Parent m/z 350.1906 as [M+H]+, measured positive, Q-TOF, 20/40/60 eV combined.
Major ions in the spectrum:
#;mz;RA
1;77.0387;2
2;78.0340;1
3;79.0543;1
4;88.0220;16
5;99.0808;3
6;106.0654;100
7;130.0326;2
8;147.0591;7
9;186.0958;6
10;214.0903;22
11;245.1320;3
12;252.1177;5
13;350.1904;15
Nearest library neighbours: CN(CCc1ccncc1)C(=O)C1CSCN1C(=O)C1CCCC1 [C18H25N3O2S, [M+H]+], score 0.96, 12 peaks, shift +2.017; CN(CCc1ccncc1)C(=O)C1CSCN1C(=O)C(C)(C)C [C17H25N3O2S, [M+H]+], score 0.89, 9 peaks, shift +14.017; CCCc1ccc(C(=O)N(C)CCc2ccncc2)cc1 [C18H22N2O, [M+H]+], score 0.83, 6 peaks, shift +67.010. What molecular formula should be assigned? C18H27N3O2S. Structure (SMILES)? CN(CCc1ccncc1)C(=O)C1CSCN1C(=O)CC(C)(C)C.
